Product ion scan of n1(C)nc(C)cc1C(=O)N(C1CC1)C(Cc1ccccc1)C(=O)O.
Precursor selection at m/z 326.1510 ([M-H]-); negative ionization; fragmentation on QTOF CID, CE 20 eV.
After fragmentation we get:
326.153 <0.942> = C18H20N3O3-
282.161 <0.663> = C17H20N3O-
242.130 <1.000> = C14H16N3O-
191.107 <0.674>
190.099 <0.056> = C10H12N3O-
186.092 <0.341> = C12H12NO-
178.099 <0.672> = C9H12N3O-
164.119 <0.072> = C9H14N3-
147.045 <0.337> = C9H7O2-
95.062 <0.128> = C5H7N2-
91.056 <0.648> = C7H7-
